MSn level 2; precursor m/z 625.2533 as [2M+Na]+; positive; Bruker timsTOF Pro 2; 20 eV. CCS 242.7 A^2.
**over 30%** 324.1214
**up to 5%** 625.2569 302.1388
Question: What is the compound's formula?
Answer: C17H19NO4
Question: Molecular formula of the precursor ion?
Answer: C34H38N2NaO8+
Question: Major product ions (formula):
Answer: 324.1214 C17H19NNaO4+
